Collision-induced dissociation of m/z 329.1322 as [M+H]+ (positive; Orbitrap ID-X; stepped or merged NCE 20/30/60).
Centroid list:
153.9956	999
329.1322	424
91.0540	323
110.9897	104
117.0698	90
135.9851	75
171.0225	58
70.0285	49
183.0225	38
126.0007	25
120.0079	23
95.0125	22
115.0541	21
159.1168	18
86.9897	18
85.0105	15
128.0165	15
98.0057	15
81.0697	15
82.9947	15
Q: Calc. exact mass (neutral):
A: 328.1245
Q: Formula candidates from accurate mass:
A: C16H14F2N6 (+0.4 ppm), C9H22FN6O2PS (+0.8 ppm), C18H20N2O2S (+1.1 ppm), C10H16N8O5 (+1.7 ppm), C23H17FO (-4.3 ppm); 29 CHNOPSFCl formulas within 5 ppm
Q: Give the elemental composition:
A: C18H20N2O2S
Q: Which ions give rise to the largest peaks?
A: 183.0225 C7H7N2O2S+, 171.0225 C6H7N2O2S+, 153.9956 C6H4NO2S+, 135.9851 C6H2NOS+, 117.0698 C9H9+, 110.9897 C5H3OS+, 91.0540 C7H7+, 70.0285 C3H4NO+
Q: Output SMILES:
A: NC(=O)c1csc(C(=O)N2CCCC2CCc2ccccc2)c1
